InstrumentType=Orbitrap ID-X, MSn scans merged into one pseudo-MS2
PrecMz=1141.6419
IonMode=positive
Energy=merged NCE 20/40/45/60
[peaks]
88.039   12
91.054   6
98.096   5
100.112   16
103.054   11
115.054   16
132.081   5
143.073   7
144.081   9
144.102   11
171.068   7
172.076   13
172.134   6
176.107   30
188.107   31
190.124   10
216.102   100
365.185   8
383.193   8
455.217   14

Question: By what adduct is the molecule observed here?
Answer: [M+Na]+
Question: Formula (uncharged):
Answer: C60H90N6O14
Question: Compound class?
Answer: Organic acids and derivatives > Peptidomimetics > Depsipeptides
Question: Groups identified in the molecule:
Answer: lactone; lactam; aniline nitrogen; benzene ring; morpholine
Question: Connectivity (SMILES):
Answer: O1C(=O)C(CC(C)C)N(C)C(=O)C(Cc2ccc(N3CCOCC3)cc2)OC(=O)C(CC(C)C)N(C)C(=O)C(C)OC(=O)C(CC(C)C)N(C)C(=O)C(Cc2ccc(N3CCOCC3)cc2)OC(=O)C(CC(C)C)N(C)C(=O)C1C
Question: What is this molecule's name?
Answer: Emodepside
